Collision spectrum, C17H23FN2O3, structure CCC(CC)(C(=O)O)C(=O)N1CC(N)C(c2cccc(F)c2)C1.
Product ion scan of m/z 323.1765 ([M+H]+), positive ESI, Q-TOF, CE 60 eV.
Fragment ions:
idx, Product m/z, intensity, assignment
1, 69.070, 9, C5H9+
2, 83.030, 8, 
3, 85.040, 20, C3H5N2O+
4, 101.039, 5, C8H5+
5, 103.054, 5, C8H7+
6, 109.045, 88, C7H6F+
7, 110.096, 4, C7H12N+
8, 115.055, 14, C9H7+
9, 121.045, 6, C8H6F+
10, 126.034, 7, 
11, 127.055, 55, C10H7+
12, 133.045, 7, C9H6F+
13, 135.048, 4, C8H6FN+
14, 135.061, 14, C9H8F+
15, 145.045, 9, C10H6F+
16, 146.047, 100, 
17, 147.061, 49, C10H8F+
18, 162.072, 6, C10H9FN+
19, 164.088, 12, C10H11FN+
Ion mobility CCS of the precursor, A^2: 172.4
